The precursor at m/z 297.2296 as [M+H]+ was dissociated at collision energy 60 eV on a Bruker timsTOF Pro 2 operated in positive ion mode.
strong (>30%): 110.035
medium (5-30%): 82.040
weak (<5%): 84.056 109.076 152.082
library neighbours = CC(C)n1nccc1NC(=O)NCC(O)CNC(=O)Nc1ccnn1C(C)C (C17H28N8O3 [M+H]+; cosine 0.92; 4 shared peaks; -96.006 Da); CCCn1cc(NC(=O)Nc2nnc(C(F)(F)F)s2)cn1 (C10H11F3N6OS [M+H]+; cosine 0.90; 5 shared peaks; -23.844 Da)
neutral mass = 296.2212
formula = C15H28N4O2
smiles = CCCn1cc(NC(=O)NCC(C)(O)CCC(C)C)cn1
name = 3-(2-hydroxy-2,5-dimethylhexyl)-1-(1-propyl-1H-pyrazol-4-yl)urea
